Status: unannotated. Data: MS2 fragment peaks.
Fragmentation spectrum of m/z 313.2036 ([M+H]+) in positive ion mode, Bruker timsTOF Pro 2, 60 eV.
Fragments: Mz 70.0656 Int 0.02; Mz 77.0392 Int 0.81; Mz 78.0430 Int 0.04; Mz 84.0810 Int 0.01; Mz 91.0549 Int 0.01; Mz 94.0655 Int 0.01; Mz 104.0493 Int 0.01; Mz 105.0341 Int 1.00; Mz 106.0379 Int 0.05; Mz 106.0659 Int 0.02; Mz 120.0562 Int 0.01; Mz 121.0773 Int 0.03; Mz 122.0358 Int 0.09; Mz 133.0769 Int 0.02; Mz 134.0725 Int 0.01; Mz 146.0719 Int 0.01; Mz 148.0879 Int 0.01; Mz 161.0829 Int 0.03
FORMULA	C18H24N4O
SMILES	CC(C)N1CCCC(c2n[nH]cc2NC(=O)c2ccccc2)C1
